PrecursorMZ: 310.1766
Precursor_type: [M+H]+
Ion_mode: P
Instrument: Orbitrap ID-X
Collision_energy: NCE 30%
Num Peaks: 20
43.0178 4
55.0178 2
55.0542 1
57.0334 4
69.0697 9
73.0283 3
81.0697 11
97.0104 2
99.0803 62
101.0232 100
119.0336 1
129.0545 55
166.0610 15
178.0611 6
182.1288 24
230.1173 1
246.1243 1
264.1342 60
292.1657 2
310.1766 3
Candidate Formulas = C15H23N3O4 (+1.5 ppm), C12H24FN3O5 (-2.2 ppm), C8H20F5N7 (-2.3 ppm), C16H19N7 (-2.8 ppm), C10H24ClN7O2 (+4.3 ppm); 12 CHNOPSFCl formulas within 5 ppm
Formula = C15H23N3O4
Precursor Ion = C15H24N3O4+
Fragments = 264.1342 C13H18N3O3+, 101.0232 C4H5O3+, 99.0803 C6H11O+
Neutral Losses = C2H6O (ethanol) to 264.1342
Smiles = CCOC(=O)CCC(=O)Nc1cnn(CC2CCOCC2)c1
